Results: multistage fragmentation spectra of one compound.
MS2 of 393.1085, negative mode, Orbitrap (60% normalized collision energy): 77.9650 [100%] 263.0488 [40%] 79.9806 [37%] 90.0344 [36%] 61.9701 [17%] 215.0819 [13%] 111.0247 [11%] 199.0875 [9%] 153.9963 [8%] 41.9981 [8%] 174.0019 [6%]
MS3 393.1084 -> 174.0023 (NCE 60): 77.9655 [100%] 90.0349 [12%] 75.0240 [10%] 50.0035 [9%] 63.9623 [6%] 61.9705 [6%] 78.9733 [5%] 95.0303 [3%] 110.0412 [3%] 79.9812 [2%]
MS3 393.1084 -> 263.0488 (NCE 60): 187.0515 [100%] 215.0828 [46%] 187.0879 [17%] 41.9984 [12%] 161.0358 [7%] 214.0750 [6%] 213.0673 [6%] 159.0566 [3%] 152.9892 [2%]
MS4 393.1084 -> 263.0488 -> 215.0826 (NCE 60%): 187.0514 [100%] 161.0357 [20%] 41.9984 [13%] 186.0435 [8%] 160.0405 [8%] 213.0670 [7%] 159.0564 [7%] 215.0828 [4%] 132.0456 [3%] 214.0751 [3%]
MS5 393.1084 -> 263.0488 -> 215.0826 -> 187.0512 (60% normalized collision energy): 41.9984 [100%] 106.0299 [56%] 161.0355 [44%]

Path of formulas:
C19H19F2N2O3S- -(C7H8F2)-> C12H11N2O3S- -(OS)-> C12H11N2O2- -(C2H4)-> C10H7N2O2-
1. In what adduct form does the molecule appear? [M-H]-
2. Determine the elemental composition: C19H20F2N2O3S
3. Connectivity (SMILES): NS(=O)(=O)c1cc(C(=O)N2CCCCC2Cc2ccc(F)cc2)ccc1F
